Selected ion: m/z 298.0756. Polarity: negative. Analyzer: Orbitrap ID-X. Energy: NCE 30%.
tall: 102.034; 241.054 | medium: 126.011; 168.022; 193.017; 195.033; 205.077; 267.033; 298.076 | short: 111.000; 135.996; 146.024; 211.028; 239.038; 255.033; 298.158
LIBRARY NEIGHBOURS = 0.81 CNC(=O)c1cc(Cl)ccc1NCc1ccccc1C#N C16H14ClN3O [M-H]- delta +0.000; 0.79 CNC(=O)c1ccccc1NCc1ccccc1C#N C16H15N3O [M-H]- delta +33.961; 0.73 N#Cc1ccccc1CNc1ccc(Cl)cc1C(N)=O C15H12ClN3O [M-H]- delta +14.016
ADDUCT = [M-H]-
CANDIDATE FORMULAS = C16H14ClN3O (+1.1 ppm), C14H13N5OS (-4.0 ppm), C14H19ClNO2P (-4.4 ppm), C15H19Cl2NO (-5.0 ppm); 19 CHNOPSFCl formulas within 5 ppm
FORMULA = C16H14ClN3O
RDBE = 11
SMILES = CNC(=O)c1cc(Cl)ccc1NCc1ccc(C#N)cc1
